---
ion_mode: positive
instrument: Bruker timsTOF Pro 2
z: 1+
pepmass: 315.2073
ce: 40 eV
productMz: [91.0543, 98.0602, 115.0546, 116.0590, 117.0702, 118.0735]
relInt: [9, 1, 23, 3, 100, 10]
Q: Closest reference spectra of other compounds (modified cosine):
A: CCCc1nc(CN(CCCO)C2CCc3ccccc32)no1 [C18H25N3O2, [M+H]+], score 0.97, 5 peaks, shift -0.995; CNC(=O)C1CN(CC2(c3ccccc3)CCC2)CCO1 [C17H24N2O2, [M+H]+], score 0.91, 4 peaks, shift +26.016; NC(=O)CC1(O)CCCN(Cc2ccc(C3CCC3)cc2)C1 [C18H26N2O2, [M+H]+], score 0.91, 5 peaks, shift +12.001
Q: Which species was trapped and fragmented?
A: [M+H]+
Q: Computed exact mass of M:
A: 314.1994
Q: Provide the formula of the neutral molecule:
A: C19H26N2O2
Q: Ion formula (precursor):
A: C19H27N2O2+
Q: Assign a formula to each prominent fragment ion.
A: 117.0702 C9H9+, 115.0546 C9H7+, 91.0543 C7H7+
Q: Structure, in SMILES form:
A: O=C(N1CCCC1)C1(O)CCCN(CC=Cc2ccccc2)C1
